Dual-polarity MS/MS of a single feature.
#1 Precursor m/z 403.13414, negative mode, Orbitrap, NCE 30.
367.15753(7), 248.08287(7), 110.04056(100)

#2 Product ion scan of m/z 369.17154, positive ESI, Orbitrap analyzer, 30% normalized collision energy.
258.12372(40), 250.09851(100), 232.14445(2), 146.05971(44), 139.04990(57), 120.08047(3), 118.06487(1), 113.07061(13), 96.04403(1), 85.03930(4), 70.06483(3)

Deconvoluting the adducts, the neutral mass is 368.1647 from 403.13414 as [M+Cl]-, 368.1643 from 369.17154 as [M+H]+.
{"formula": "C20H21FN4O2", "fragments": "from the [M+Cl]- precursor, 367.15753 C20H20FN4O2-, 110.04056 C6H5FN-", "smiles": "C1C(NC(=O)Nc2ccc(F)cc2)CCN1C(=O)N1CCc2ccccc21"}
